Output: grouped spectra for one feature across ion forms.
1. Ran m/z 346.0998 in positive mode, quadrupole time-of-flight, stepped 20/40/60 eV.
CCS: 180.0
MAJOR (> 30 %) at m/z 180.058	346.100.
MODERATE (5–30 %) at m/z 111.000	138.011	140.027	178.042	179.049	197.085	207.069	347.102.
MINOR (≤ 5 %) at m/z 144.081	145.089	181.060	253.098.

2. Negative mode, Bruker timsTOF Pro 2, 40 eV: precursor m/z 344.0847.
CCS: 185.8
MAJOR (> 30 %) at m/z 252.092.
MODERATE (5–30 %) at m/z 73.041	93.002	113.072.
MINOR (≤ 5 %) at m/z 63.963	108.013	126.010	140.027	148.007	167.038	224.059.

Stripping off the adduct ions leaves 345.0925 from 346.0998 as [M+H]+, 345.0920 from 344.0847 as [M-H]-.
Which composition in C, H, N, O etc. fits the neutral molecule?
C14H20ClN3O3S
Which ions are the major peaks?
from the [M+H]+ precursor, 180.058 C10H11ClN+, 179.049 C5H11N2O3S+, 140.027 C7H7ClN+, 138.011 C7H5ClN+, 111.000 C6H4Cl+
Propose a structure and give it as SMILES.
CCS(=O)(=O)NCC(=O)NC1CCN(c2cccc(Cl)c2)C1
